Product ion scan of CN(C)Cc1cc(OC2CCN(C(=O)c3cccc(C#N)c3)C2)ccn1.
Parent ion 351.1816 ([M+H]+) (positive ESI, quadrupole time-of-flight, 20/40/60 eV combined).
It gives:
peak 351.1825 999 [C20H23N4O2+], peak 199.0871 47 [C12H11N2O+], peak 153.1029 546 [C8H13N2O+], peak 151.0874 27 [C8H11N2O+], peak 130.0293 382 [C8H4NO+], peak 108.0452 27 [C6H6NO+], peak 102.0344 204 [C7H4N+], peak 96.0450 86 [C5H6NO+]
